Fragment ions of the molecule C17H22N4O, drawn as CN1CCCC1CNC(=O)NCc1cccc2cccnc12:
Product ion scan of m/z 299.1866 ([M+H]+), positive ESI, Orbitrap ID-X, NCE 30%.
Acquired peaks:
98.0965 <0.063>(C6H12N+) 115.1230 <0.033>(C6H15N2+) 141.1023 <1.000>(C7H13N2O+) 142.0653 <0.101>(C10H8N+) 159.0917 <0.402>(C10H11N2+) 160.0758 <0.165> 185.0712 <0.036>(C11H9N2O+)
